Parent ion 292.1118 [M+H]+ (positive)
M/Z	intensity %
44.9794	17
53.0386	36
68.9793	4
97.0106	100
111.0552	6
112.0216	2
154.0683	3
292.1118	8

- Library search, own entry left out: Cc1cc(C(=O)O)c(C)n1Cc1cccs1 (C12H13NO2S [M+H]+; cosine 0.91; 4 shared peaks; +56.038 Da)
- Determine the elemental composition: C14H17N3O2S
- Product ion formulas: 154.0683 C8H12NS+; 111.0552 C5H7N2O+; 97.0106 C5H5S+; 53.0386 C4H5+
- Translate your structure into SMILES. COc1nccc(C(=O)N(Cc2cccs2)C(C)C)n1
- Instrument: Orbitrap ID-X, MSn scans merged into one pseudo-MS2
- Collision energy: merged NCE 15/20/40/60
